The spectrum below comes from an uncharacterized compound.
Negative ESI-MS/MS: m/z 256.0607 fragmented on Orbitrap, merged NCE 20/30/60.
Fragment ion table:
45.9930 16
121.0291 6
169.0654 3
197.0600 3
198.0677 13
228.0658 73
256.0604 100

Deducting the [M-H]- adduct from the precursor gives 256.0607 + 1.0073 = 257.0680 Da.
5 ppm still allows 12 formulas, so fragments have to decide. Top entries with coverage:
C12H13F2NOS -2.4 ppm, 66%
C14H11NO4 -3.2 ppm, 100%
C6H13ClFN5O3 -4.4 ppm, 100%
Fragment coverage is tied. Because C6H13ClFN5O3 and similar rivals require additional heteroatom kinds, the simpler C14H11NO4 is chosen (-3.2 ppm; RDBE 10).
Sub-formulas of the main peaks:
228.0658 C13H10NO3-, loss of carbon monoxide (CO)
198.0677 C13H10O2-, loss of CNO2
197.0600 C13H9O2-, loss of CHNO2
121.0291 C7H5O2-, loss of C7H5NO2
45.9930 NO2-, loss of C14H10O2
These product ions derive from O=Cc1cc(Cc2ccccc2)cc([N+](=O)[O-])c1O, molecular formula C14H11NO4.
Remember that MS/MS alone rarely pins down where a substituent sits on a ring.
